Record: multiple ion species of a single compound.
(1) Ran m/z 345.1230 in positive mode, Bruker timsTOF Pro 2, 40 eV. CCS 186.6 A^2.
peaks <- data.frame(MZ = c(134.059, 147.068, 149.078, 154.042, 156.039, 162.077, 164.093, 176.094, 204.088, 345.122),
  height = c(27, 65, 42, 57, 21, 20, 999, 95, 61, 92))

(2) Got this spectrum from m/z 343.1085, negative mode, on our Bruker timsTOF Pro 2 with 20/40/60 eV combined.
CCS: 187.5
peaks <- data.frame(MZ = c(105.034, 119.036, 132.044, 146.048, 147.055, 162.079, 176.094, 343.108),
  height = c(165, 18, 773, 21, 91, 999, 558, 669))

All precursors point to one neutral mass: 344.1157 from 345.1230 as [M+H]+, 344.1158 from 343.1085 as [M-H]-.
Q: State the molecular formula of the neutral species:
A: C16H17ClN6O
Q: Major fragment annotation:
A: from the [M+H]+ precursor, 204.088 C9H10N5O+; 176.094 C8H10N5+; 164.093 C7H10N5+; 154.042 C8H9ClN+
Q: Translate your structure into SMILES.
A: Cc1ccc(NC(=O)Cn2cnc3c(N(C)C)ncnc32)cc1Cl
